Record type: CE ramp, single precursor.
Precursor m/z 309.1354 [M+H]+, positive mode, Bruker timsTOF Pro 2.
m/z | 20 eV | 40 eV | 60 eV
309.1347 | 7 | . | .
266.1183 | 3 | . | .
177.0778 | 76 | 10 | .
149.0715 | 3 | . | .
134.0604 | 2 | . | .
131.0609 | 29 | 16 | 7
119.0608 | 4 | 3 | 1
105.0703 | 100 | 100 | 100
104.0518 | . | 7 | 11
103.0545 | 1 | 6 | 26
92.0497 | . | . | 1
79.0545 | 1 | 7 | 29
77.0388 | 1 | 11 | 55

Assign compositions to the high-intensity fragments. 177.0778 C8H9N4O+; 105.0703 C8H9+; 103.0545 C8H7+; 79.0545 C6H7+; 77.0388 C6H5+. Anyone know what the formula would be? C17H16N4O2. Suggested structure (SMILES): CC(C(=O)OCc1nnnn1-c1ccccc1)c1ccccc1.
